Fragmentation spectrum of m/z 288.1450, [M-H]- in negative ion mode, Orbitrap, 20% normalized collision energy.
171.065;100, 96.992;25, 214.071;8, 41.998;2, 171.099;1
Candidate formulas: C13H23NO6 (-0.9 ppm), C9H20ClN9 (-2.6 ppm), C14H24FNO2S (+3.8 ppm), C14H27NOS2 (-3.9 ppm); 7 CHNOPSFCl formulas within 5 ppm. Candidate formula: C13H23NO6. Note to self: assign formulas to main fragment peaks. 214.071 C9H12NO5-; 96.992 C4HO3-. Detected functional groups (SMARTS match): carboxylic acid, ester, carbamate. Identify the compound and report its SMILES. CC(C)(C)OC(=O)CC(NC(=O)OC(C)(C)C)C(=O)O. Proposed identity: BOC-D-ASP(OTBU)-OH.
